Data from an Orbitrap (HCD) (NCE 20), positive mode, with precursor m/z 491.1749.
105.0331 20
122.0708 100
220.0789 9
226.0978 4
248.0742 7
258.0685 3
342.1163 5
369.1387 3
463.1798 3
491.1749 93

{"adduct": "[M+H]+", "candidate_formulas": "C26H26N4O4S (+0.3 ppm), C21H29F3N4O2S2 (-1.6 ppm), C16H29F6N2O6P (+1.8 ppm), C16H33Cl2F4N4O2P (+4.5 ppm); 189 CHNOPSFCl formulas within 5 ppm", "formula": "C26H26N4O4S", "precursor_ion": "C26H27N4O4S+", "diagnostic_ions": "105.0331 = benzoyl", "class": "Benzoic acids and derivatives", "smiles": "CC(=C(CCOC(=O)c1ccccc1)SC(=O)c1ccccc1)N(C=O)Cc1cnc(C)nc1N", "name": "Bentiamine"}
